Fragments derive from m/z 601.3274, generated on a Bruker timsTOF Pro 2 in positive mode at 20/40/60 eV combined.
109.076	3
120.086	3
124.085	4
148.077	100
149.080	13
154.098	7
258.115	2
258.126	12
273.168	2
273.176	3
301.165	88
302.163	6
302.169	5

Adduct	[2M+H]+
Formula	C16H20N4O2
Groups	amide; secondary amine; benzene ring; pyrazole
Name	N-ethyl-N-(1-methyl-1H-pyrazol-4-yl)-2,3,4,5-tetrahydro-1,4-benzoxazepine-5-carboxamide
Smiles	N1CCOc2ccccc2C1C(=O)N(CC)c1cnn(C)c1
